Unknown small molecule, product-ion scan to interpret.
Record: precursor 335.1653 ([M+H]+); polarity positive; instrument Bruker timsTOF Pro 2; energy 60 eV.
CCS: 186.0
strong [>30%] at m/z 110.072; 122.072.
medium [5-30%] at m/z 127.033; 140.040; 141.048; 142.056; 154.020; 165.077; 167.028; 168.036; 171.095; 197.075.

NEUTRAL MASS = 334.1576
PRECURSOR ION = C15H23N6OS+
FRAGMENTS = 197.075 C9H13N2OS+; 122.072 C6H8N3+; 110.072 C5H8N3+
FORMULA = C15H22N6OS
RDBE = 8
GROUPS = urea, thiazole
NAME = 3-(5-ethyl-4-propyl-1,3-thiazol-2-yl)-1-({5H,6H,7H-pyrrolo[2,1-c][1,2,4]triazol-3-yl}methyl)urea
SMILES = n1c(NC(=O)NCc2nnc3n2CCC3)sc(CC)c1CCC
